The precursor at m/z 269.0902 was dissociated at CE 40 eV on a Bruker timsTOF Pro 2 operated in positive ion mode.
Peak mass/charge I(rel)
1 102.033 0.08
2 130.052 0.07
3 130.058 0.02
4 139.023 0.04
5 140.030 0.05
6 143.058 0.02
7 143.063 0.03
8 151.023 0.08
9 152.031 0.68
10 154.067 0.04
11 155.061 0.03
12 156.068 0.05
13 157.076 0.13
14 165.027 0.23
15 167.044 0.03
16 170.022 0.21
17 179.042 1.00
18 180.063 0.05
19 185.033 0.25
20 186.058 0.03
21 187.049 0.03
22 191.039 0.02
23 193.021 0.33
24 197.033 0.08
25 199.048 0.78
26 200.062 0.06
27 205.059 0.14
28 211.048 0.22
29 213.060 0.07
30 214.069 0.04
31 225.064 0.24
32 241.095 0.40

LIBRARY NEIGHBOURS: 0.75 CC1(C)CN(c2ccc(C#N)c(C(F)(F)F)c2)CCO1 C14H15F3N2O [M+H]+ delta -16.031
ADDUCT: [M+H-NH3]+
CANDIDATE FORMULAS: C13H14F3N3O (+2.0 ppm), C10H16ClN7O (-3.6 ppm), C13H17F2N3S (-5.8 ppm), C8H21ClN5O2P (-9.4 ppm), C10H18F3N3OS (-9.8 ppm); 30 CHNOPSFCl formulas within 10 ppm
FORMULA: C13H14F3N3O
SMILES: CC(C)(CNc1ccc(C#N)c(C(F)(F)F)c1)C(N)=O
NAME: 3-{[4-cyano-3-(trifluoromethyl)phenyl]amino}-2,2-dimethylpropanamide
